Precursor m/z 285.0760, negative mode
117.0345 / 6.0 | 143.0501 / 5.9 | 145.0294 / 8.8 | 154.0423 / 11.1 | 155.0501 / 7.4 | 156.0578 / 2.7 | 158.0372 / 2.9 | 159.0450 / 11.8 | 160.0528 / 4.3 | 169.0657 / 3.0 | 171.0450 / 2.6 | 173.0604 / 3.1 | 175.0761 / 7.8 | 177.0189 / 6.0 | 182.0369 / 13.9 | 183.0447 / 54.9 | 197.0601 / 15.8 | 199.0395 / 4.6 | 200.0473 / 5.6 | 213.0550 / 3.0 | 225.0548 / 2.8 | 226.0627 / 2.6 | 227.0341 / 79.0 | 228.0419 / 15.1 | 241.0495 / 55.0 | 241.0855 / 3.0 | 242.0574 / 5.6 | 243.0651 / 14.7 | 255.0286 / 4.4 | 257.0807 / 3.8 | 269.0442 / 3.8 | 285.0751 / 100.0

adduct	[M-H]-
formula	C16H14O5
fragments	241.0495 C14H9O4-; 227.0341 C13H7O4-; 183.0447 C12H7O2-
class	Phenylpropanoids and polyketides > Neoflavonoids > Neoflavans
np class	Shikimates and Phenylpropanoids / Flavonoids / Neoflavonoids
smiles	COc1ccc(C2CC(=O)Oc3cc(O)cc(O)c32)cc1
name	(4R)-5,7-dihydroxy-4-(4-methoxyphenyl)-3,4-dihydro-2H-1-benzopyran-2-one
reported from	Persicaria perfoliata
instrument	Orbitrap ID-X, MSn scans merged into one pseudo-MS2
collision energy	NCE 20/40/45/60 merged
